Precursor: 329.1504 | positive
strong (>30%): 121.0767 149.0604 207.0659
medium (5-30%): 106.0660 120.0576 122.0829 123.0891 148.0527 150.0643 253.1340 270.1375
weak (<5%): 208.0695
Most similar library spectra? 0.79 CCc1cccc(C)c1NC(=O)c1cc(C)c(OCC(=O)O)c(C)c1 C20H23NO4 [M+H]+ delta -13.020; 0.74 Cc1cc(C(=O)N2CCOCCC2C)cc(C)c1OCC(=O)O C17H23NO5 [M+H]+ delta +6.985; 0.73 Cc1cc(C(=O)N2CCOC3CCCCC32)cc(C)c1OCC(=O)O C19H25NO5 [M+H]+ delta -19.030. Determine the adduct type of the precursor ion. [M+H]+. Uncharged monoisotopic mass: 328.1423. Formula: C18H20N2O4. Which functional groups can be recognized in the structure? carboxylic acid, amide, benzene ring, pyridine. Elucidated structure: c1(C)cc(C(=O)NC(C)c2cccnc2)cc(C)c1OCC(=O)O. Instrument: Bruker timsTOF Pro 2. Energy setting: 40 eV. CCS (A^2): 189.7.
